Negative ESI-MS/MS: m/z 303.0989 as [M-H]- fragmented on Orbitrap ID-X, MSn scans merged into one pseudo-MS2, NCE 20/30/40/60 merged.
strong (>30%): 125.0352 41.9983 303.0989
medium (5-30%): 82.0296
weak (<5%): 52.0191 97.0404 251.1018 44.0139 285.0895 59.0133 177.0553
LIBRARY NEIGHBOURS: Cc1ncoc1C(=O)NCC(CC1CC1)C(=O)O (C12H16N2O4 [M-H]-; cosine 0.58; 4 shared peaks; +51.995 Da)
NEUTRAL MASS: 304.1059
CANDIDATE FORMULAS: C14H22FO2PS (-0.1 ppm), C15H22ClFOS (-0.7 ppm), C15H16N2O5 (+0.8 ppm); 25 CHNOPSFCl formulas within 5 ppm
FORMULA: C15H16N2O5
PRECURSOR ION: C15H15N2O5-
DIAGNOSTIC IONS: 59.0133 = acetate or sugar cross-ring ion, 41.9983 = cyanate
GROUPS: carboxylic acid; amide; methoxy; benzene ring
SMILES: COc1cccc(C(CC(=O)O)NC(=O)c2ncoc2C)c1
